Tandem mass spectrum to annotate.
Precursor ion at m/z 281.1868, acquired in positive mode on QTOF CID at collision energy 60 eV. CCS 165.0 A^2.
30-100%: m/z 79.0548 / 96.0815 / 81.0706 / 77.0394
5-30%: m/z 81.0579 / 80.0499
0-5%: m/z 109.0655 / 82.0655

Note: [M+H]+ assumed; M = 281.1868 - 1.0073 = 280.1795 Da.
Formula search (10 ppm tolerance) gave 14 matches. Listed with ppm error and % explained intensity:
C15H24N2O3 +3.0 ppm, 100%
C13H21FN6 -5.9 ppm, 99%
C8H21FN8O2 +8.5 ppm, 98%
C10H22F2N6O -10.0 ppm, 96%
The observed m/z 109.0655 matches C7H9O+, which is contained in C15H24N2O3 and absent from C13H21FN6.
The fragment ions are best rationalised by C15H24N2O3 (delta +3.0 ppm, RDBE 5).
The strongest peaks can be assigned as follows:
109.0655 C7H9O+, loss of C8H16N2O2
96.0815 C6H10N+, loss of C9H15NO3
81.0706 C6H9+, loss of C9H16N2O3
81.0579 C5H7N+, loss of C10H18NO3
80.0499 C5H6N+, loss of C10H19NO3
79.0548 C6H7+, loss of C9H18N2O3
77.0394 C6H5+, loss of C9H20N2O3
Substructure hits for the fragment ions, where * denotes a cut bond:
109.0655 *C(=O)C(C)=C1CCC1
81.0706 *C(C)=C1CCC1
79.0548 *C(C)=C1CCC1
Which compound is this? 2-[1-(2-cyclobutylidenepropanoyl)-3-hydroxypiperidin-3-yl]-N-methylacetamide, C15H24N2O3, SMILES CNC(=O)CC1(O)CCCN(C(=O)C(C)=C2CCC2)C1.
